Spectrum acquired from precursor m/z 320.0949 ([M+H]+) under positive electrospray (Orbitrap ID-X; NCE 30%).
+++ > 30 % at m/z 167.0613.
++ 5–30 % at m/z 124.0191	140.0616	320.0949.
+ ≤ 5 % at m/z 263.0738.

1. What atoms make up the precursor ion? C14H12F2N5O2+
2. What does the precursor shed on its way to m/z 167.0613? C6H4FN3O
3. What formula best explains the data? C14H11F2N5O2
4. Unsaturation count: 11
5. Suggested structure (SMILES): O=C(c1cncc(F)c1)N1CCN(c2ncc(F)cn2)C(=O)C1
